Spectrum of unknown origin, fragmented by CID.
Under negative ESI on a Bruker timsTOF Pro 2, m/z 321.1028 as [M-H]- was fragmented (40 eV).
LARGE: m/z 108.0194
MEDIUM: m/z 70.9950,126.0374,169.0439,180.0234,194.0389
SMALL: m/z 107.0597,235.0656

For [M-H]- the neutral molecule weighs 321.1028 + 1.0073 = 322.1101.
Formula: C14H18N4O3S, +0.4 ppm, RDBE 8 (one of 60 candidates at 10 ppm).
How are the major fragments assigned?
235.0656 C10H11N4OS-, loss of C4H6O2
169.0439 C7H9N2OS-, loss of C7H8N2O2
126.0374 C6H8NS-, loss of C8H9N3O3
108.0194 C4H2N3O-, loss of C10H15NO2S
107.0597 C6H7N2-, loss of C8H10N2O3S
ID: CCc1nc(C)c(C(=O)Nc2ccn(C(C)(C)C(=O)O)n2)s1  FORMULA: C14H18N4O3S
